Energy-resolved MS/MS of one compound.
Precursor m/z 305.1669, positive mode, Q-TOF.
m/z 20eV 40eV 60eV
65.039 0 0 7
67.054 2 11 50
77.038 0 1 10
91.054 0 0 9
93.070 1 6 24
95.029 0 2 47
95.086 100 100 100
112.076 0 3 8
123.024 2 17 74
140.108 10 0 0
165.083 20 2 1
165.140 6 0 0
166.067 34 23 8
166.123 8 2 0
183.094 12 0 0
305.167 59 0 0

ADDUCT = [M+H]+
FRAGMENTS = 183.094 C9H12FN2O+, 166.067 C9H9FNO+, 165.083 C9H10FN2+, 123.024 C7H4FO+, 95.086 C7H11+, 95.029 C6H4F+, 93.070 C7H9+, 77.038 C6H5+
FORMULA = C17H21FN2O2
SMILES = C1CC=CCC1(C)C(=O)NCCNC(=O)c1ccc(F)cc1
